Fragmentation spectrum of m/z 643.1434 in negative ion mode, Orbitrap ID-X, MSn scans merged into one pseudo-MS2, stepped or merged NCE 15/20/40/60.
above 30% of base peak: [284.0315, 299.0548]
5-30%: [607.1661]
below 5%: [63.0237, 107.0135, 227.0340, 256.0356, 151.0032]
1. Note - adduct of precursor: [M+Cl]-
2. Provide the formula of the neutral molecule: C28H32O15
3. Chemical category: Flavonoid glycosides
4. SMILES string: COc1ccc(-c2cc(=O)c3c(O)cc(OC4OC(COC5OC(C)C(O)C(O)C5O)C(O)C(O)C4O)cc3o2)cc1O
5. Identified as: diosmin
